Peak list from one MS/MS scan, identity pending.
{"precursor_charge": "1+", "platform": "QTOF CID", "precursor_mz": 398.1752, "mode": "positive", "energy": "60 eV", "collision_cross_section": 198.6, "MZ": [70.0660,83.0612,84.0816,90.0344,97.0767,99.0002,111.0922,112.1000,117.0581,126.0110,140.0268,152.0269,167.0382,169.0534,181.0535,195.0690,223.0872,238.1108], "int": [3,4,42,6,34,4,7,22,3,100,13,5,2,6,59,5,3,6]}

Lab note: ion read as [M+H]+, so M = 398.1752 - 1.0073 = 397.1679 Da.
98 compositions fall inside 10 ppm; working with C21H24ClN5O (+2.5 ppm; RDBE 12).
Assign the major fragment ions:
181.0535 C9H10ClN2+, loss of C12H15N3O
126.0110 C6H5ClN+, loss of C15H20N4O
112.1000 C6H12N2+, loss of C15H13ClN3O
97.0767 C5H9N2+, loss of C16H16ClN3O
84.0816 C5H10N+, loss of C16H15ClN4O
Correct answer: N1(Cc2ccncc2Cl)CCN(C(C)c2nc(-c3ccc(C)cc3)no2)CC1 with formula C21H24ClN5O
